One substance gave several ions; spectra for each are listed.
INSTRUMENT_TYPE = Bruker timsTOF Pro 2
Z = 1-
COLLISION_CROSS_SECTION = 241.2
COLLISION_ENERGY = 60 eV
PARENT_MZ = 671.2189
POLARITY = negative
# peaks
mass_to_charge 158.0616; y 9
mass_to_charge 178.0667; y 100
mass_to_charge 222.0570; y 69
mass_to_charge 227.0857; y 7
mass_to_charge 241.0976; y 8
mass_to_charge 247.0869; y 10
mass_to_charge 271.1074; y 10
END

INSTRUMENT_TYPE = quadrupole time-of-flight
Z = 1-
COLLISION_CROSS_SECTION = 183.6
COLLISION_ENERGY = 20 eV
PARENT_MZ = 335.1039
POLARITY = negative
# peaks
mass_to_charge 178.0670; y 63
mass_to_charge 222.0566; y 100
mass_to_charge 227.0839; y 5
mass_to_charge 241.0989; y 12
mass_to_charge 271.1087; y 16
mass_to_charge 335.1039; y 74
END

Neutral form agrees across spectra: 336.1131 from 671.2189 as [2M-H]-, 336.1112 from 335.1039 as [M-H]-.
{"formula": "C16H17FN2O5", "fragments": "from the [M-H]- precursor, 271.1087 C15H15N2O3-, 241.0989 C11H14FN2O3-, 227.0839 C10H12FN2O3-, 178.0670 C10H9FNO-", "smiles": "O=C(O)C1COCCN1C(=O)c1cc(N2CCCC2=O)ccc1F"}
